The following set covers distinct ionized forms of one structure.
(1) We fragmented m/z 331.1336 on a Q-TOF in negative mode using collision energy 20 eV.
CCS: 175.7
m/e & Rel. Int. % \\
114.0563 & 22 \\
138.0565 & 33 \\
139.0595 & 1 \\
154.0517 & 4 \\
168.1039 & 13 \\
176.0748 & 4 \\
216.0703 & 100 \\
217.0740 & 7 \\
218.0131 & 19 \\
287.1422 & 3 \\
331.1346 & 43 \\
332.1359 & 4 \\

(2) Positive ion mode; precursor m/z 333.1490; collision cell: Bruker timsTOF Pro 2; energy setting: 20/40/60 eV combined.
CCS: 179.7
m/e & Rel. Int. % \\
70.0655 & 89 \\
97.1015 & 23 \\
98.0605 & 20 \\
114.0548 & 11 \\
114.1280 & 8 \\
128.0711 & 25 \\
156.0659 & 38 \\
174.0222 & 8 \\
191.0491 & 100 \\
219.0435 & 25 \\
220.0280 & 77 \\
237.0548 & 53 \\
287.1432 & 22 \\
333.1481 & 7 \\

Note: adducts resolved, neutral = 332.1409 from 331.1336 as [M-H]-; 332.1417 from 333.1490 as [M+H]+.
Question: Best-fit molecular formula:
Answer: C14H24N2O5S
Question: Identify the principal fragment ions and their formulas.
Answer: from the [M-H]- precursor, 218.0131 C7H8NO5S-, 216.0703 C9H14NO3S-, 154.0517 C7H8NO3-, 138.0565 C7H8NO2-, 114.0563 C5H8NO2-
Question: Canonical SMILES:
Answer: CC1CCC(NS(=O)(=O)CC(=O)N2CCCC2C(=O)O)CC1
Question: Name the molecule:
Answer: 1-{2-[(4-methylcyclohexyl)sulfamoyl]acetyl}pyrrolidine-2-carboxylic acid
